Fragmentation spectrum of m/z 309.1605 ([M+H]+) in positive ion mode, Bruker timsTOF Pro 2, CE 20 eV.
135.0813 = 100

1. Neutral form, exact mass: 308.1525
2. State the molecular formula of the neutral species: C19H20N2O2
3. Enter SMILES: N(CC#Cc1ccccc1)C(=O)NCc1ccc(OC)c(C)c1
